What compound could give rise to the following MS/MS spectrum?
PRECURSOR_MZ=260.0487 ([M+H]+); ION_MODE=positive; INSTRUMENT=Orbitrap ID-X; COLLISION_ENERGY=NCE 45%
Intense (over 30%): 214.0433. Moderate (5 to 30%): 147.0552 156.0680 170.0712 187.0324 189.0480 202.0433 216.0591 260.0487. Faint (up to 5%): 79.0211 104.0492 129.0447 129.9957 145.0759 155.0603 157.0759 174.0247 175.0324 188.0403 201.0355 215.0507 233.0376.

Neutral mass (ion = [M+H]+): 260.0487 - 1.0073 = 259.0414 Da.
5 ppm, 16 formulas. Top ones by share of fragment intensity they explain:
C12H9N3O2S -0.5 ppm, 100%
C6H8F3N3O5 -0.7 ppm, 86%
C11H11ClFNO3 +1.1 ppm, 84%
The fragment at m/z 147.0552 argues against C6H8F3N3O5, since only C12H9N3O2S gives a fit, namely C8H7N2O+.
Chosen: C12H9N3O2S. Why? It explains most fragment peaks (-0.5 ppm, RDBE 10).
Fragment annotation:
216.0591 C11H10N3S+, loss of carbon dioxide (CO2)
214.0433 C11H8N3S+, loss of formic acid (or H2O + CO) (CH2O2)
202.0433 C10H8N3S+, loss of C2H2O2
201.0355 C10H7N3S+, loss of C2H3O2
147.0552 C8H7N2O+, loss of C4H3NOS
Portions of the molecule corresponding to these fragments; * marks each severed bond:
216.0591 *C[n+]1c(-c2cscn2)[nH]c2ccccc21
214.0433 *C[n+]1c(-c2cscn2)[nH]c2ccccc21
202.0433 *[n+]1c(-c2cscn2)[nH]c2ccccc21
201.0355 *[n+]1c(-c2cscn2)[nH]c2ccccc21
Which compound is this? [2-(1,3-thiazol-4-yl)-1H-benzimidazol-1-yl]acetic acid, C12H9N3O2S, SMILES O=C([O-])C[n+]1c(-c2cscn2)[nH]c2ccccc21.
